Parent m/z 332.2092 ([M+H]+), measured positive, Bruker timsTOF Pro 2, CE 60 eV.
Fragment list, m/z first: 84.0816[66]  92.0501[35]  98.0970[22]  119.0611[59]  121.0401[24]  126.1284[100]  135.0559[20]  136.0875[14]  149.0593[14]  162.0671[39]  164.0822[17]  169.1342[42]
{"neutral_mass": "331.2008", "precursor_ion": "C17H26N5O2+", "fragments": "169.1342 C9H17N2O+, 162.0671 C8H8N3O+, 126.1284 C8H16N+, 121.0401 C6H5N2O+, 119.0611 C7H7N2+, 98.0970 C6H12N+, 92.0501 C6H6N+, 84.0816 C5H10N+", "diagnostic_ions": "84.0816 = tetrahydropyridinium (piperidine type)", "formula": "C17H25N5O2", "rdbe": "8", "groups": "tertiary amine, urea, piperidine, furan, pyrazole", "smiles": "CCCN1CCC(NC(=O)Nc2cc(-c3ccco3)nn2C)CC1"}
